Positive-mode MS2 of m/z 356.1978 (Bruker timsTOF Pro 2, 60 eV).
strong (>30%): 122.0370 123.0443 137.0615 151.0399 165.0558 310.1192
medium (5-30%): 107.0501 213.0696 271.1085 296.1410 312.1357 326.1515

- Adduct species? [M+H]+
- Which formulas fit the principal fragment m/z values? 271.1085 C15H15N2O3+, 165.0558 C9H9O3+, 151.0399 C8H7O3+, 137.0615 C8H9O2+, 123.0443 C7H7O2+
- m/z 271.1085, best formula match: C15H15N2O3+
- Neutral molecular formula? C20H25N3O3
- Detected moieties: amide, methoxy, aniline nitrogen, benzene ring, pyridine, piperidine
- Chemical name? 3,5-dimethoxy-N-[5-methyl-6-(piperidin-1-yl)pyridin-3-yl]benzamide
- Structure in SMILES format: COc1cc(OC)cc(C(=O)Nc2cnc(N3CCCCC3)c(C)c2)c1
